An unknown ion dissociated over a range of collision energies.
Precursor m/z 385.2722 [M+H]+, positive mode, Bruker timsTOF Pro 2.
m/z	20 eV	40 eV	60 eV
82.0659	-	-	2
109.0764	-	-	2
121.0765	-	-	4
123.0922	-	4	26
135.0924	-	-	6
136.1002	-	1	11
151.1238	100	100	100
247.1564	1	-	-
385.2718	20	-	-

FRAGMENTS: 151.1238 C9H15N2+; 136.1002 C8H12N2+; 123.0922 C7H11N2+
FORMULA: C21H32N6O
SMILES: CCc1nn(C)c(CC)c1CN1CCCC(n2ncc(N3CCC3)cc2=O)C1
